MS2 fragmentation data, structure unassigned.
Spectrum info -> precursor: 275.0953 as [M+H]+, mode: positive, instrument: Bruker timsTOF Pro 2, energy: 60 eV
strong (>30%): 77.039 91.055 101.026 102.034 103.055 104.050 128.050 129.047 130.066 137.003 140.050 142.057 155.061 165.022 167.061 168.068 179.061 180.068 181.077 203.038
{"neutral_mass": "274.0873", "precursor_ion": "C15H16ClN2O+", "fragments": "180.068 C12H8N2+, 179.061 C12H7N2+, 77.039 C6H5+", "diagnostic_ions": "77.039 = phenyl", "formula": "C15H15ClN2O", "rdbe": "9", "groups": "alcohol, aniline nitrogen, nitrile, benzene ring, pyrrolidine, aryl chloride", "smiles": "N#Cc1ccc(N2CC3CC4CC3C2C4O)cc1Cl", "name": "2-chloro-4-{2-hydroxy-4-azatricyclo[4.2.1.0,3,7]nonan-4-yl}benzonitrile"}
